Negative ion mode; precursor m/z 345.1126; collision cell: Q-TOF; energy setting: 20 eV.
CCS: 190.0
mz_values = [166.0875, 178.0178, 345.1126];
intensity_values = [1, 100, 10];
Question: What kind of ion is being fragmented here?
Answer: [M-H]-
Question: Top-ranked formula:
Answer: C17H19ClN4O2
Question: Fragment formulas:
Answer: 178.0178 C8H5ClN3-
Question: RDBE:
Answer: 10
Question: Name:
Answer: N-(6-chloro-1,8-naphthyridin-2-yl)-2-(cyclopentylformamido)propanamide
Question: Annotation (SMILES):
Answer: c1nc2nc(NC(=O)C(C)NC(=O)C3CCCC3)ccc2cc1Cl
